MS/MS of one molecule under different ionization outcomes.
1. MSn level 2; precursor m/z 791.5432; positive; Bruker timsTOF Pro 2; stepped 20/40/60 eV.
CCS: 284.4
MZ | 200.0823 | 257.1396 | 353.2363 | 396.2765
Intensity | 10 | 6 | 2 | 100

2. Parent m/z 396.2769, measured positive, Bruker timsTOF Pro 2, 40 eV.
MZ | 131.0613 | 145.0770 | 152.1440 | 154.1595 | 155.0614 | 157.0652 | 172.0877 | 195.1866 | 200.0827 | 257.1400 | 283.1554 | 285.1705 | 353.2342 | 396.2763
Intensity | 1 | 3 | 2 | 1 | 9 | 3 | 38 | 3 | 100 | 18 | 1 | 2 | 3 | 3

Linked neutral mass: 395.2680 from 791.5432 as [2M+H]+, 395.2696 from 396.2769 as [M+H]+
Empirical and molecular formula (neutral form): C23H33N5O
Which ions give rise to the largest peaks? from the [M+H]+ precursor, 257.1400 C14H17N4O+, 200.0827 C11H10N3O+, 195.1866 C12H23N2+, 172.0877 C10H10N3+, 155.0614 C10H7N2+
What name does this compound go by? N-{3-[4-(cyclohexylmethyl)-1,4-diazepane-1-carbonyl]phenyl}-1-methyl-1H-pyrazol-4-amine
Putative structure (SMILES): n1(C)cc(Nc2cccc(C(=O)N3CCCN(CC4CCCCC4)CC3)c2)cn1
